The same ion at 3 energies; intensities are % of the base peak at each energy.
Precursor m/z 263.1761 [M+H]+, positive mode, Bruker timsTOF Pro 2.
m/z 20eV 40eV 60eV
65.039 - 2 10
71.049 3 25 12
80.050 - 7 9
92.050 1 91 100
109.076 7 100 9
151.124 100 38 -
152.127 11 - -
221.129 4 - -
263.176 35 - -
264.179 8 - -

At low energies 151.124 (C9H15N2+) dominates the spectrum; 92.050 (C6H6N+) does so at high energies.
Write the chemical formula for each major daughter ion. 151.124 C9H15N2+, 109.076 C6H9N2+, 92.050 C6H6N+, 71.049 C4H7O+. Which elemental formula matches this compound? C15H22N2O2. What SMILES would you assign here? CC(C)N(Cc1ccccn1)C(=O)CC1CCCO1. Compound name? 2-(oxolan-2-yl)-N-(propan-2-yl)-N-[(pyridin-2-yl)methyl]acetamide.
